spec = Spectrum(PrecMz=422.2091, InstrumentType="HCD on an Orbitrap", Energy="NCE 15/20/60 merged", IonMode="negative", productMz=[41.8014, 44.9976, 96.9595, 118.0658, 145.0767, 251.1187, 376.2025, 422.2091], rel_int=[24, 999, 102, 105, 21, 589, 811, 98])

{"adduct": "[M+HCOO]-", "candidate_formulas": "C18H30F3N3S (-0.9 ppm), C23H27N3O2 (+1.5 ppm), C18H27F4N3O (+5.0 ppm); 23 CHNOPSFCl formulas within 5 ppm", "formula": "C23H27N3O2", "rdbe": "12", "smiles": "O=C(Nc1ccc2c(c1)CN(C(=O)c1ccccc1)CC2)NC1CCCCC1"}
